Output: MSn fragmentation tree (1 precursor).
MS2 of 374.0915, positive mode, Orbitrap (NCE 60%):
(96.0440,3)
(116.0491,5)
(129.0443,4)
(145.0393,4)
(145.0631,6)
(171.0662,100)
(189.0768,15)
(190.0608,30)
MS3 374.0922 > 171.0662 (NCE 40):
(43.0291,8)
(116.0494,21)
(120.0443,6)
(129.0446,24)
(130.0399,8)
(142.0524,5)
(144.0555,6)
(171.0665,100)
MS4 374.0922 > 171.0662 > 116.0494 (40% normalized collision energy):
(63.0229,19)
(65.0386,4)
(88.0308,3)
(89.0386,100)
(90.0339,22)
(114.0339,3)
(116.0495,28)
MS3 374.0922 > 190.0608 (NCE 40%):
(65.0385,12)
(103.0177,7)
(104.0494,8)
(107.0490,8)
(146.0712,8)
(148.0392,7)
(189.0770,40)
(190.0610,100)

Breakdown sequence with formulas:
C16H16N5O4S+ -(C7H9NO4S)-> C9H7N4+ -(CHN3)-> C8H6N+
1. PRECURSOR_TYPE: [M+H]+
2. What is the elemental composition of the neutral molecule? C16H15N5O4S
3. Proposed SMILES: CCOc1ncccc1S(=O)(=O)NC(=O)c1ccc(-n2cnnc2)cc1
